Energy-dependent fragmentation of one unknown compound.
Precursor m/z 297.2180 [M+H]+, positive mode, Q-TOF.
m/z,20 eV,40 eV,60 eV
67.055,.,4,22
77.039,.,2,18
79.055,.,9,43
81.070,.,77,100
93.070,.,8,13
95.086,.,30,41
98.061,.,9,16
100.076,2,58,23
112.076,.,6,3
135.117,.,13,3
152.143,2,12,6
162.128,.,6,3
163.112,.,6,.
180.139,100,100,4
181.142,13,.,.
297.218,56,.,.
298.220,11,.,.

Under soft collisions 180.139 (C11H18NO+) leads; under hard collisions 81.070 (C6H9+) leads.
FORMULA	C16H28N2O3
SMILES	O=C(NCC1COCCO1)N1CCCC1C1CCCCC1
